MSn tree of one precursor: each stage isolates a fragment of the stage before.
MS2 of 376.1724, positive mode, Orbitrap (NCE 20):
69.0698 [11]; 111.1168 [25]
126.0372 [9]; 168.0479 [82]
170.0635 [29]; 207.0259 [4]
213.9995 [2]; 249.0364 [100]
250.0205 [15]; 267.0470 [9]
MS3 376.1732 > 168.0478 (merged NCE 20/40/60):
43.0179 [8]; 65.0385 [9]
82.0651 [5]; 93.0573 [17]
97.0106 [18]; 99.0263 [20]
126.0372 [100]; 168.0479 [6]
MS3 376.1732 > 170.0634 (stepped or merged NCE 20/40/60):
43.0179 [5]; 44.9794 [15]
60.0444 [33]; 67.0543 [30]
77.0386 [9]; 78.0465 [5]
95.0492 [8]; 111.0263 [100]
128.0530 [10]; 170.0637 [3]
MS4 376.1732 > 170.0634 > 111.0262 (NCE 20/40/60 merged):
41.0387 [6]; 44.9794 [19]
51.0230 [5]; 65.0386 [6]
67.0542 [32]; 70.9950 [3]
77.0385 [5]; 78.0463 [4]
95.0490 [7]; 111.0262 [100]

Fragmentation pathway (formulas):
C16H30N3O3S2+ -(C8H20N2O2S)-> C8H10NOS+
C16H30N3O3S2+ -(C8H18N2O2S)-> C8H12NOS+ -(C2H5NO)-> C6H7S+
{"adduct": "[M+NH4]+", "formula": "C16H26N2O3S2", "smiles": "CC(=O)NCCc1ccc(S(=O)(=O)NC2CCCCCCC2)s1"}
